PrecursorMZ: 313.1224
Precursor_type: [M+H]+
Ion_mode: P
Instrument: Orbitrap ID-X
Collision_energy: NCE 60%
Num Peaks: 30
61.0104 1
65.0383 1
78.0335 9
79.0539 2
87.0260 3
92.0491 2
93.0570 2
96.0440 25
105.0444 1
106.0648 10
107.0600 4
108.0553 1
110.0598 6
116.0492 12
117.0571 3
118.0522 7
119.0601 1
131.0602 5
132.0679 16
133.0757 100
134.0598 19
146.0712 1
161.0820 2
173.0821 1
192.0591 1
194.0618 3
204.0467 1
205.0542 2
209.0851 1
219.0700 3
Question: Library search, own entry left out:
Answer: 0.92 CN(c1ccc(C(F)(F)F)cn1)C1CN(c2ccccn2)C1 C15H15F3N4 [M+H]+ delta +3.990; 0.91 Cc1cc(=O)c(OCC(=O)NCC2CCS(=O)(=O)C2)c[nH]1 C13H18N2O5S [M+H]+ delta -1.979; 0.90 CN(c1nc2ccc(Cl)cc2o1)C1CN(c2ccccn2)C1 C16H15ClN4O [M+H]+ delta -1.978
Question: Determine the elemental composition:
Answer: C15H16N6S
Question: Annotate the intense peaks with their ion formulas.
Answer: 133.0757 C8H9N2+, 132.0679 C8H8N2+, 116.0492 C8H6N+, 106.0648 C7H8N+, 78.0335 C5H4N+
Question: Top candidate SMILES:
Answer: CSc1ncc(C#N)c(N(C)C2CN(c3ccccn3)C2)n1
